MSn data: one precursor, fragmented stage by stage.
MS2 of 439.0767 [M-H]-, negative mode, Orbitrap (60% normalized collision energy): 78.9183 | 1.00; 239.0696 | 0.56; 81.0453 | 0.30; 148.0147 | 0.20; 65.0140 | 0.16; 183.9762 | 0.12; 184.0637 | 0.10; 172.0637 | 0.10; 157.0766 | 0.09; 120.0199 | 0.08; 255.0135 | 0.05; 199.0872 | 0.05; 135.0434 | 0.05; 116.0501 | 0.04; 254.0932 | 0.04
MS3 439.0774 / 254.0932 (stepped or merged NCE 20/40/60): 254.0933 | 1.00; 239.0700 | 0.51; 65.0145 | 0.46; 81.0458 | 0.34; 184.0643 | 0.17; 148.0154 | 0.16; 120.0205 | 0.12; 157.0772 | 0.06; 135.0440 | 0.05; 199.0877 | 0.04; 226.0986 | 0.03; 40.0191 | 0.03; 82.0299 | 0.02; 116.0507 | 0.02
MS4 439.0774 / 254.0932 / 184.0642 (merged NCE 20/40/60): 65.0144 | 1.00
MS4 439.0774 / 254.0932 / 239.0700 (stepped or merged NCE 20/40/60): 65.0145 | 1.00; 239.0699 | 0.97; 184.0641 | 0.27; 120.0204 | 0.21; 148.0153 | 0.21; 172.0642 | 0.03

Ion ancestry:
C21H20BrN4O2-, minus C7H8BrN gives C14H12N3O2-, minus C3H4NO gives C11H8N2O-
C21H20BrN4O2-, minus C7H8BrN gives C14H12N3O2-, minus CH3 gives C13H9N3O2-
Question: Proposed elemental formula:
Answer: C21H21BrN4O2
Question: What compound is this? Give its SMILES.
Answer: O=C(CN(C)C(=O)c1cc(Cc2ccccc2)[nH]n1)Nc1ccc(Br)cc1C
